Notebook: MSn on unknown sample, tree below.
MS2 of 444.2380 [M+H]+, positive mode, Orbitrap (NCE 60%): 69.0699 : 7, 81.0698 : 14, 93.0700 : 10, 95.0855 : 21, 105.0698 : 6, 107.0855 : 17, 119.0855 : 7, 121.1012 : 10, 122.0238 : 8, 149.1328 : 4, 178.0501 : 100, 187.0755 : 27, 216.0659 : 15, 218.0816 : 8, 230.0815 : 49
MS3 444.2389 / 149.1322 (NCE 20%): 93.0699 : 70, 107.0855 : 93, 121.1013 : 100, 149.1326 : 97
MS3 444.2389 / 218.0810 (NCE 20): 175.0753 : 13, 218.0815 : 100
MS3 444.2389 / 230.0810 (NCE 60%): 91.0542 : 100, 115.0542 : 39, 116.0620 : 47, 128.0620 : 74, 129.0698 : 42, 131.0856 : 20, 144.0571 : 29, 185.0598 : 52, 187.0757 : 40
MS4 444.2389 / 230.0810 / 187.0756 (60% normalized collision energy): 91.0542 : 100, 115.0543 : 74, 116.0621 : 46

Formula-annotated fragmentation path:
C25H34NO6+, minus C14H17NO6 gives C11H17+
C25H34NO6+, minus C13H22O3 gives C12H12NO3+
C25H34NO6+, minus C12H22O3 gives C13H12NO3+, minus CHNO gives C12H11O2+
Q: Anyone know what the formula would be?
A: C25H33NO6
Q: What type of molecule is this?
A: Organoheterocyclic compounds > Isoindoles and derivatives > Isoindoles
Q: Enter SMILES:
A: c12c(c(O)cc3c1CNC3=O)CC1(O2)C(C)CCC2C(C)(C)C(OC(C)=O)C(O)CC21C
Q: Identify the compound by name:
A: Chartarlactam K
Q: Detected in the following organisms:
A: Stachybotrys chartarum
